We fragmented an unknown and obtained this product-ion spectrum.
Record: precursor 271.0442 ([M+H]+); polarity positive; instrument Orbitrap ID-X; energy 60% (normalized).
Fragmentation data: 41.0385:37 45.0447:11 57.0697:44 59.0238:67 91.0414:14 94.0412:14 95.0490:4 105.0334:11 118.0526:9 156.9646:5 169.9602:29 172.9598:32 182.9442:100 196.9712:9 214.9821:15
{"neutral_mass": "270.0368", "precursor_ion": "C11H16BrN2O+", "fragments": "214.9821 C7H8BrN2O+, 182.9442 C7H4BrO+, 169.9602 C6H5BrN+, 105.0334 C7H5O+, 91.0414 C6H5N+, 59.0238 CH3N2O+, 57.0697 C4H9+, 41.0385 C3H5+", "neutral_losses": "C4H8 (butene) to 214.9821", "diagnostic_ions": "105.0334 = benzoyl; 57.0697 = butyl cation", "formula": "C11H15BrN2O", "rdbe": "5", "class": "Benzene and substituted derivatives / Benzoic acids and derivatives", "groups": "amide, benzene ring, aryl bromide", "smiles": "CCCCNNC(=O)c1ccc(Br)cc1"}
